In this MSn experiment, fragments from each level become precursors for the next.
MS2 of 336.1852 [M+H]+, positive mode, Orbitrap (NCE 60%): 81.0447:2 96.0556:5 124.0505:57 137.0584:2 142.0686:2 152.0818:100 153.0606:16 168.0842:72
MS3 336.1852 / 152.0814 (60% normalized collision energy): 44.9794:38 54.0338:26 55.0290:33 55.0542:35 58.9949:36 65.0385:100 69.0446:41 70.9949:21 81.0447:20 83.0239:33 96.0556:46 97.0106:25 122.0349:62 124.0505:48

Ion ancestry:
C16H26N5OS+, minus C9H16N2S gives C7H10N3O+
1. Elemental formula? C16H25N5OS
2. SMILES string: CCc1cc(NC(=O)NC(C)c2nc(C(C)(C)C)cs2)n(C)n1
